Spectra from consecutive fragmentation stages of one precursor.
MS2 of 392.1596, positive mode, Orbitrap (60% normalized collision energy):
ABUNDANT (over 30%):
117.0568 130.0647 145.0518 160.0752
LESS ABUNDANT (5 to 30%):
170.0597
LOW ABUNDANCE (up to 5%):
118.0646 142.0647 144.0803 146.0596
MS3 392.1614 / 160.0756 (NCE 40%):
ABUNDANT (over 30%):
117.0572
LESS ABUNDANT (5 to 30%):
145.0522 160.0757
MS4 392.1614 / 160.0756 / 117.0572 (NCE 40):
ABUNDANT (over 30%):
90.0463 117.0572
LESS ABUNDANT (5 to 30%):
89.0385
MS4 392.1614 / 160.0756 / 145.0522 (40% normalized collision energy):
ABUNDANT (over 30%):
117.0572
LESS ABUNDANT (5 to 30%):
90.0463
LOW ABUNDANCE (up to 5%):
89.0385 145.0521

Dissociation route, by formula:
C22H22N3O4+, minus C12H12N2O3 gives C10H10NO+, minus C2H3O gives C8H7N+
C22H22N3O4+, minus C12H12N2O3 gives C10H10NO+, minus CH3 gives C9H7NO+
{"adduct": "[M+H]+", "formula": "C22H21N3O4", "smiles": "COc1ccc2c(ccn2CC(=O)NC(Cc2c[nH]c3ccccc23)C(=O)O)c1"}
